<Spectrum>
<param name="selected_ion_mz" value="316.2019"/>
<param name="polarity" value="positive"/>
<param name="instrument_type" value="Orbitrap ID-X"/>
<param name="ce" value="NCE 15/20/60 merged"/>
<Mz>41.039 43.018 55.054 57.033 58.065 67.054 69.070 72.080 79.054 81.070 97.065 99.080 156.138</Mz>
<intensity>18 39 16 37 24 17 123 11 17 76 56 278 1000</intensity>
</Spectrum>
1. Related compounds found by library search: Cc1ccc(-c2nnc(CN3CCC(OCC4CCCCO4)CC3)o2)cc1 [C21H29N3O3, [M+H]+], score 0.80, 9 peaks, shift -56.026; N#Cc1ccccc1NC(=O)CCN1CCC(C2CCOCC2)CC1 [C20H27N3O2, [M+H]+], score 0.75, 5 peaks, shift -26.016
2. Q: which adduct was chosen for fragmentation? [M+H]+
3. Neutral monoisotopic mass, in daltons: 315.1947
4. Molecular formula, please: C18H25N3O2
5. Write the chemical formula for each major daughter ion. 156.138 C9H18NO+; 99.080 C6H11O+; 69.070 C5H9+
6. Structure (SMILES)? Cc1cccc(-c2nnc(C(C)N(C)CC3CCOCC3)o2)c1
